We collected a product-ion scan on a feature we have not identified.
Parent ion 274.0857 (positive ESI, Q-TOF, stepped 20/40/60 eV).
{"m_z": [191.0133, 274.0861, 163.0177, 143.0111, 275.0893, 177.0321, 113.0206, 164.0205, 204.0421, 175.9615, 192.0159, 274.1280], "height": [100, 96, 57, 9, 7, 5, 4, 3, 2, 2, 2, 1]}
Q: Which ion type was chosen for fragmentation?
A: [M+H-NH3]+
Q: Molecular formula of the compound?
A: C13H14F4N2O
Q: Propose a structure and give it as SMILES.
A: C1CC(CN)N(C(=O)c2cccc(C(F)(F)F)c2F)C1
Q: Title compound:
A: 1-{1-[2-fluoro-3-(trifluoromethyl)benzoyl]pyrrolidin-2-yl}methanamine
